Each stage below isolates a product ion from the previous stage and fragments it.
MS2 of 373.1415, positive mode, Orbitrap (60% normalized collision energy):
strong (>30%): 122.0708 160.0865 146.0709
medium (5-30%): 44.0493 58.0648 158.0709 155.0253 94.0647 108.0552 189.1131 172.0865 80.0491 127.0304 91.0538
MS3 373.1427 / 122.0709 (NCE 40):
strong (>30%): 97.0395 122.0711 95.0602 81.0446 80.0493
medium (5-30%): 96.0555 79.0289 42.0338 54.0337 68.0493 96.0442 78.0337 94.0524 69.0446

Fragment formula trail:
C19H22ClN4O2+, minus C13H14ClNO2 gives C6H8N3+
Fragmented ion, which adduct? [M+H]+. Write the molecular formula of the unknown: C19H21ClN4O2. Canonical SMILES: Cc1cc(OCC(=O)N2CC3CN(c4ncccn4)CC3C2)ccc1Cl.
